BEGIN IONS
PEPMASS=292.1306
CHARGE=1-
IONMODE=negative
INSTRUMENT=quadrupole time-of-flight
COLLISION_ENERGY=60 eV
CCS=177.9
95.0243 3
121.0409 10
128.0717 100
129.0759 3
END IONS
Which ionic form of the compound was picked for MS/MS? [M-H]-
Formulas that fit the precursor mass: C14H19N3O4 (+1.1 ppm), C11H20FN3O5 (-2.8 ppm), C12H16FN7O (-7.4 ppm), C14H20ClN5 (-9.7 ppm); 20 CHNOPSFCl formulas within 10 ppm
From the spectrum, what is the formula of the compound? C14H19N3O4
For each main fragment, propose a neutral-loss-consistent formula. 128.0717 C6H10NO2-; 121.0409 C6H5N2O-
Notes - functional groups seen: carboxylic acid; amide; piperidine
Structure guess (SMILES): O=C(O)C1CCCCN1C(=O)CCc1nc(C2CC2)no1
